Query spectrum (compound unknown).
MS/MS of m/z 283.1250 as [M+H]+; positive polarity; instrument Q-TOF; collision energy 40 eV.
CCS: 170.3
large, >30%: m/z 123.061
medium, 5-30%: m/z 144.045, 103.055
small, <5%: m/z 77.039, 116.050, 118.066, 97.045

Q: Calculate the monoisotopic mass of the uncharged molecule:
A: 282.1168
Q: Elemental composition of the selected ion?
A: C17H16FN2O+
Q: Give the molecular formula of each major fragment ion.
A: 144.045 C9H6NO+; 123.061 C8H8F+; 116.050 C8H6N+; 103.055 C8H7+; 77.039 C6H5+
Q: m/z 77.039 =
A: C6H5+
Q: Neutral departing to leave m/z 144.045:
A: C8H10FN
Q: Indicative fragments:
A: 77.039 = phenyl
Q: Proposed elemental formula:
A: C17H15FN2O
Q: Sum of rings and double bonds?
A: 11
Q: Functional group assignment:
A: amide; benzene ring; indole; aryl fluoride
Q: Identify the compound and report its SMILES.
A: Cc1cc(CNC(=O)c2ccc3cc[nH]c3c2)ccc1F
